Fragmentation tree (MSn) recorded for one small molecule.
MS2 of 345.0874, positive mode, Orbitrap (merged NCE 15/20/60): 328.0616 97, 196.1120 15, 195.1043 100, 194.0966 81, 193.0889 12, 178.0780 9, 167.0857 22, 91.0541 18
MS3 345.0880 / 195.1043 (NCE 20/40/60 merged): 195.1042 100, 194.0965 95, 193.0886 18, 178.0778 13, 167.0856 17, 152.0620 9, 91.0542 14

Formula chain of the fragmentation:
C15H16F3N2O2S+, minus CH3F3NO2S gives C14H13N+
How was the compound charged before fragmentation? [M+H]+. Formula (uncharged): C15H15F3N2O2S. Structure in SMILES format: NC(c1ccccc1)C(NS(=O)(=O)C(F)(F)F)c1ccccc1.
